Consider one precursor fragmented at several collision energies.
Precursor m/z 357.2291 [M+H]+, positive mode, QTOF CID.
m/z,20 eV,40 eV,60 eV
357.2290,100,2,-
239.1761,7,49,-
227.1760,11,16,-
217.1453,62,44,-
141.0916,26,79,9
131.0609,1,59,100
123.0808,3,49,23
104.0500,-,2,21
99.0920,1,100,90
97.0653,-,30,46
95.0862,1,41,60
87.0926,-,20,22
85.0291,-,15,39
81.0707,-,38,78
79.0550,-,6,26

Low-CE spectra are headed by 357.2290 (C20H29N4O2+); high-CE spectra are headed by 131.0609 (C8H7N2+).
Fragments	239.1761 C13H23N2O2+; 227.1760 C12H23N2O2+; 217.1453 C12H17N4+; 141.0916 C8H13O2+; 131.0609 C8H7N2+; 123.0808 C8H11O+; 104.0500 C7H6N+; 99.0920 C5H11N2+
Formula	C20H28N4O2
Smiles	C(=O)(CCC1CCCCO1)N1CCN(Cc2nc3ccccc3[nH]2)CC1
Name	1-{4-[(1H-1,3-benzodiazol-2-yl)methyl]piperazin-1-yl}-3-(oxan-2-yl)propan-1-one
